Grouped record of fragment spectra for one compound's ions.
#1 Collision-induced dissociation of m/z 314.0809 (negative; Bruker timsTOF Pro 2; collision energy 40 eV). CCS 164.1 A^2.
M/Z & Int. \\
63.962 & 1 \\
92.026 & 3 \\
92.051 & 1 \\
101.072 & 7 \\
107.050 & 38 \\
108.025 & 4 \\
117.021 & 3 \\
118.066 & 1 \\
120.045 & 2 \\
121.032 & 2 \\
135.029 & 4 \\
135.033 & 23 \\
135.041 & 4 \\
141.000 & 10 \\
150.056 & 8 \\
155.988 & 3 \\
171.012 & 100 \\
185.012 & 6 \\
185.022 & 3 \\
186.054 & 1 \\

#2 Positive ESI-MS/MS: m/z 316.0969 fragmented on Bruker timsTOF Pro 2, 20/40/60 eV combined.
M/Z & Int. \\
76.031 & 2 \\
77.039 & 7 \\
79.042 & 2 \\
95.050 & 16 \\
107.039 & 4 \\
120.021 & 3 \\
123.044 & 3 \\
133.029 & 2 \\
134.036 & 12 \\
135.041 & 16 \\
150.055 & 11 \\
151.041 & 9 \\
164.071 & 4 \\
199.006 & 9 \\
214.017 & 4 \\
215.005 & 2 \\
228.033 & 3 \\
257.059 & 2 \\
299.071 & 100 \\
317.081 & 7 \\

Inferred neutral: 315.0882 from 314.0809 as [M-H]-; 315.0896 from 316.0969 as [M+H]+
{"formula": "C12H17N3O5S", "fragments": "from the [M-H]- precursor, 171.012 C7H7O3S-; 150.056 C8H8NO2-; 135.033 C7H5NO2-; 107.050 C7H7O-; 101.072 C4H9N2O-", "smiles": "CNC(=O)CN(C)S(=O)(=O)c1ccc(OC)c(C(N)=O)c1"}
